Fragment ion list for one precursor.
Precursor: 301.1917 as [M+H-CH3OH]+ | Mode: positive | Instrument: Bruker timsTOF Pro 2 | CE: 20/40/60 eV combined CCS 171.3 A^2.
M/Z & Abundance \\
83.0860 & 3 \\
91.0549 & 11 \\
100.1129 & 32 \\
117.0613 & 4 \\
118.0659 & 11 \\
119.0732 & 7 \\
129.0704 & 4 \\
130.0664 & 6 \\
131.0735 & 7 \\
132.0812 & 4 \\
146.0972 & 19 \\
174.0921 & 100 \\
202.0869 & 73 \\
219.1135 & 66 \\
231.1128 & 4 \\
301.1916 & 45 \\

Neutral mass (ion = [M+H-CH3OH]+): 301.1917 + 31.0189 = 332.2106 Da.
Exam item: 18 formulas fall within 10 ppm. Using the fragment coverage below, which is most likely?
C19H28N2O3 +1.9 ppm, 97%
C9H26F2N8O3 +3.1 ppm, 88%
C14H29ClN6O +4.5 ppm, 84%
Fragment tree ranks C19H28N2O3 first (+1.9 ppm, RDBE 7).
Here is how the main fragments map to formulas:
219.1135 C12H15N2O2+, loss of C6H10
202.0869 C12H12NO2+, loss of C6H13N
174.0921 C11H12NO+, loss of C7H13NO
146.0972 C10H12N+, loss of C8H13NO2
100.1129 C6H14N+, loss of C12H11NO2
Proposed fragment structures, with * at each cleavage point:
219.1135 *NC(=O)Cc1cccc(N2CCCC2=O)c1
202.0869 *C(=O)Cc1cccc(N2CCCC2=O)c1
174.0921 *Cc1cccc(N2CCCC2=O)c1
100.1129 *NCC(*)(CC)CC
Best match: N-(2-ethyl-2-methoxybutyl)-2-[3-(2-oxopyrrolidin-1-yl)phenyl]acetamide (C19H28N2O3), SMILES CCC(CC)(CNC(=O)Cc1cccc(N2CCCC2=O)c1)OC
